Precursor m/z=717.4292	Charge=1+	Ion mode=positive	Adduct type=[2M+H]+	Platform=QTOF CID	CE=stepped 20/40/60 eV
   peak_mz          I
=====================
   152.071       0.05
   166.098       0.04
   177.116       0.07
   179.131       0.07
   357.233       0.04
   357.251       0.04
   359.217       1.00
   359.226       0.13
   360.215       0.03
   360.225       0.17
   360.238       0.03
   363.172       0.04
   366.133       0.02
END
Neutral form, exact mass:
358.2117
Composition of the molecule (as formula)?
C18H26N6O2
Functional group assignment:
amide, tertiary amine, pyrrolidine
Annotated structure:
CCCc1onc(C)c1C(=O)N1CC2(CN(C)CC2c2nnc(C)[nH]2)C1
